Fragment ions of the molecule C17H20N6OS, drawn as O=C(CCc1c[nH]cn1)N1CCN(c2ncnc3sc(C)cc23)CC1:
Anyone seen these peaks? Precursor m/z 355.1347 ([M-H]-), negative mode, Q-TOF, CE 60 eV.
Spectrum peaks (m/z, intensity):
above 30% of base peak: 164.0277 [C7H6N3S-]
5-30%: 105.0455 [C6H5N2-] 117.0440 156.0570 163.0200 163.0319 [C8H7N2S-] 190.0433 [C9H8N3S-]
below 5%: 111.0099
